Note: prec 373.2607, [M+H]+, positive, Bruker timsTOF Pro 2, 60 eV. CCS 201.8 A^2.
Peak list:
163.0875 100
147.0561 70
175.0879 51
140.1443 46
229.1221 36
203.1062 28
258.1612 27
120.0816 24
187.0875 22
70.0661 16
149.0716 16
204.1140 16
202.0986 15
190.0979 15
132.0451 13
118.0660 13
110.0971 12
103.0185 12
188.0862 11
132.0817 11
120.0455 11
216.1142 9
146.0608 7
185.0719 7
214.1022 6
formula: C21H32N4O2
rdbe: 8
smiles: O=C(N)c1ccc(N2CCN(C3CCCN(CC(C)(C)C)C3=O)CC2)cc1
